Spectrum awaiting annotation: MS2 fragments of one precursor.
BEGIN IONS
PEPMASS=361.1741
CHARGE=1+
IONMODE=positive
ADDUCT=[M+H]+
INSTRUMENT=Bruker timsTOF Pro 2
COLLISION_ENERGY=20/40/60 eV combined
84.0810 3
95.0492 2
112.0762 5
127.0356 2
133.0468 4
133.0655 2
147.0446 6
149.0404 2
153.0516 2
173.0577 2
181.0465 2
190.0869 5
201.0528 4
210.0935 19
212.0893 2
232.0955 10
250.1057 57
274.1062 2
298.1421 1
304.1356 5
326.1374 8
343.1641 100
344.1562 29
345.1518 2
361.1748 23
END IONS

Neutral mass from [M+H]+: 361.1741 - 1.0073 = 360.1668 Da.
We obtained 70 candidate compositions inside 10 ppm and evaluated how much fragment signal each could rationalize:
C12H29N2O8P +1.9 ppm, 70%
C17H23F3N2O3 +2.1 ppm, 84%
C15H20N8O3 +2.7 ppm, 72%
C15H28N4O2S2 +4.0 ppm, 70%
Fragment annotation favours C17H23F3N2O3, with a +2.1 ppm error and RDBE of 6.
Annotated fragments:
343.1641 C17H22F3N2O2+, loss of water (H2O)
326.1374 C17H19F3NO2+, loss of H5NO
304.1356 C17H19FNO3+, loss of F2H5N
250.1057 C11H15F3NO2+, loss of C6H9NO
232.0955 C11H13F3NO+, loss of C6H11NO2
147.0446 C9H7O2+, loss of C8H17F3N2O
112.0762 C6H10NO+, loss of C11H14F3NO2
Annotated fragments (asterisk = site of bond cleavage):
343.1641 *C(COc1ccccc1C(F)(F)F)CN(C)C(=O)C1CCCC1N
326.1374 *C(COc1ccccc1C(F)(F)F)CN(C)C(=O)C1CCCC1*
250.1057 *N(C)CC(O)COc1ccccc1C(F)(F)F
232.0955 *C(COc1ccccc1C(F)(F)F)CN(*)C
Candidate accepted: CN(CC(O)COc1ccccc1C(F)(F)F)C(=O)C1CCCC1N, C17H23F3N2O3.
